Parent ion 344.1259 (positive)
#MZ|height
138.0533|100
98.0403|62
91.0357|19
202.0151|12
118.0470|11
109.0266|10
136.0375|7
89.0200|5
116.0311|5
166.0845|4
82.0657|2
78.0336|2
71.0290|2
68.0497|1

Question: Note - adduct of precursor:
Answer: [M+H]+
Question: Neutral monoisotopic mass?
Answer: 343.1177
Question: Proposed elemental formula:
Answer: C12H20F3N3O3S
Question: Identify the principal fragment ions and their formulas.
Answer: 202.0151 C5H7F3NO2S+; 138.0533 C5H7F3N+; 118.0470 C5H6F2N+; 109.0266 C4H4F3+; 91.0357 C4H5F2+
Question: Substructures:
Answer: sulfonamide, urea, pyrrolidine, trifluoromethyl
Question: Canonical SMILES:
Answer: CN(C)S(=O)(=O)C1CN(C(=O)NC2CCC2)CC1C(F)(F)F
Question: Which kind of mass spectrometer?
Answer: Bruker timsTOF Pro 2
Question: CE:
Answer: 60 eV
Question: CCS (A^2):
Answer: 170.1
